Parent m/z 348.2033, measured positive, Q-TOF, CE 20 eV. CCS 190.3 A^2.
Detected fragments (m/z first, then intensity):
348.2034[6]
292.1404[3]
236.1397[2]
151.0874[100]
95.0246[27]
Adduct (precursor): [M+H]+. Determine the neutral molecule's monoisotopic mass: 347.1957. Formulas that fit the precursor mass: C17H25N5O3 (+0.8 ppm), C14H26FN5O4 (-2.5 ppm), C13H29F3N3O2P (+3.1 ppm), C13H29N7S2 (+9.9 ppm); 23 CHNOPSFCl formulas within 10 ppm. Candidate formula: C17H25N5O3. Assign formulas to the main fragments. 292.1404 C13H18N5O3+; 151.0874 C8H11N2O+; 95.0246 C4H3N2O+. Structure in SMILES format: CC(C)c1nnc(C2COCCN2C(=O)c2cnn(C(C)(C)C)c2)o1. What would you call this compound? 4-(1-tert-butyl-1H-pyrazole-4-carbonyl)-3-[5-(propan-2-yl)-1,3,4-oxadiazol-2-yl]morpholine.
